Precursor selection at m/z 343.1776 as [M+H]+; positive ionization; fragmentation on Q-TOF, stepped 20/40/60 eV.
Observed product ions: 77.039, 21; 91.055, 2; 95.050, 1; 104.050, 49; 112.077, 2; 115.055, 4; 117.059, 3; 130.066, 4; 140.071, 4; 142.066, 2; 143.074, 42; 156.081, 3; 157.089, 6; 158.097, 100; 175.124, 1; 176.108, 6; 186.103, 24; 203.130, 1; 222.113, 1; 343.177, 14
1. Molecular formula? C18H22N4O3
2. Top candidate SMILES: C(=O)(O)C1CCC(C(=O)NC(C)(C)c2cn(-c3ccccc3)nn2)C1
